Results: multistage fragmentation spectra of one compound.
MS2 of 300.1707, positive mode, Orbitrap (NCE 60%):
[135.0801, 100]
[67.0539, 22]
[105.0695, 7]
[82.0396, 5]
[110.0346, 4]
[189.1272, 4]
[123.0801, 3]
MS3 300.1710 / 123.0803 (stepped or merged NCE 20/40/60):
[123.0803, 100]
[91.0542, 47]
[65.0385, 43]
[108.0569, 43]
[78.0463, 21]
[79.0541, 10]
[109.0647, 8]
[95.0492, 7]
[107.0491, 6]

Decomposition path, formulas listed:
C17H22N3O2+, minus C9H11N3O gives C8H11O+
Question: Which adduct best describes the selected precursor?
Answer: [M+H]+
Question: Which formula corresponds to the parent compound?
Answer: C17H21N3O2
Question: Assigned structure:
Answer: COc1cc(C2(C(=O)Nc3cn[nH]c3)CCCC2)ccc1C
